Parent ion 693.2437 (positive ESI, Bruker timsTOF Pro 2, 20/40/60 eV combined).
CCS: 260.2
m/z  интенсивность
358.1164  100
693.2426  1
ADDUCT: [2M+Na]+
NEUTRAL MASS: 335.1270
FORMULA: C19H17N3O3
FRAGMENTS: 358.1164 C19H17N3NaO3+
